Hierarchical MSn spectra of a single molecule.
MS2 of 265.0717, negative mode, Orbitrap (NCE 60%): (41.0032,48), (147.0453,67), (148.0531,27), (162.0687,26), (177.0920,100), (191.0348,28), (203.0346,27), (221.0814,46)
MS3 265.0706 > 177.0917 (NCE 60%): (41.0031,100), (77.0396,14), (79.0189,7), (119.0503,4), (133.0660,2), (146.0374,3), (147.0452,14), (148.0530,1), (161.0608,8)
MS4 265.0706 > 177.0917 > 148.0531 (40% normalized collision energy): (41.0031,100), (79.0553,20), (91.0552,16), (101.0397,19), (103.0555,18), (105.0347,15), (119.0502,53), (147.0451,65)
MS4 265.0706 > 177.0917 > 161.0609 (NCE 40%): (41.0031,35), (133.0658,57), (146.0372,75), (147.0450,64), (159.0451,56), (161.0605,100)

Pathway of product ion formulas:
C13H13O6- -(C2O4)-> C11H13O2- -(C2H5)-> C9H8O2-
C13H13O6- -(C2O4)-> C11H13O2- -(CH4)-> C10H9O2-
Ion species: [M-H]-
Neutral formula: C13H14O6
Class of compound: Benzenoids > Benzene and substituted derivatives > Benzoic acids and derivatives
Which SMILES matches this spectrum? Cc1c(O)c(C(=O)O)c(O)c2c1C(C)C(C)OC2=O
Common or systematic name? Dihydrocitrinone
